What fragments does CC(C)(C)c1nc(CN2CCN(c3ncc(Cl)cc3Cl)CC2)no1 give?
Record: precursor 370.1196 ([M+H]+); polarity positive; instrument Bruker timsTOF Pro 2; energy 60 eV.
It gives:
m/z 98.0843 | 24 / 145.9564 | 100 / 162.9831 | 18 / 172.9676 | 28 / 174.9833 | 24 / 186.9831 | 76 / 188.9987 | 89 / 199.9914 | 18 / 200.9984 | 21 / 213.9942 | 50 / 215.0149 | 80 / 229.0175 | 30
